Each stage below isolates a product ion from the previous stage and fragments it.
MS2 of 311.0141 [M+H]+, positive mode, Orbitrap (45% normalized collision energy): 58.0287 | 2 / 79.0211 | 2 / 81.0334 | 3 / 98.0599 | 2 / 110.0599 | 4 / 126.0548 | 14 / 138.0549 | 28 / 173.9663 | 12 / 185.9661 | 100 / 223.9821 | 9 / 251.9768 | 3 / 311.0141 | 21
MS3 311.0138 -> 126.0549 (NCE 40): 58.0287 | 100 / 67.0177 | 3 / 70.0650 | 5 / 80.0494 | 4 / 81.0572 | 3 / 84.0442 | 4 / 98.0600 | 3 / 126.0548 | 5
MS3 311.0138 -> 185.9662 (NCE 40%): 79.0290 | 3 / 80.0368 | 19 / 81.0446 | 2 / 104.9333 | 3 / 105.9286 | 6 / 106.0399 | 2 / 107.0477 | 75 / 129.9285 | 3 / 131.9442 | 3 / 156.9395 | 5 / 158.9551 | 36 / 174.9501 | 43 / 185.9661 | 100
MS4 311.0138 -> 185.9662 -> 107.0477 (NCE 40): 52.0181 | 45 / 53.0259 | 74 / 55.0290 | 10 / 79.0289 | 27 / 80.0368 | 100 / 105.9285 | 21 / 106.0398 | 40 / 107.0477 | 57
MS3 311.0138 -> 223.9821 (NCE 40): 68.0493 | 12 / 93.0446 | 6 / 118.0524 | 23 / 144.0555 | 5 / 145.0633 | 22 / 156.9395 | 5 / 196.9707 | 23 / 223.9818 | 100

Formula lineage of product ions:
C11H12BrN4O2+ -(C5H4BrN3)-> C6H8NO2+
C11H12BrN4O2+ -(C6H7NO2)-> C5H5BrN3+ -(Br)-> C5H5N3+
C11H12BrN4O2+ -(C3H5NO2)-> C8H7BrN3+
Question: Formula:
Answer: C11H11BrN4O2
Question: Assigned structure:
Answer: CN1C(=O)C2CN(c3ncc(Br)cn3)CC2C1=O
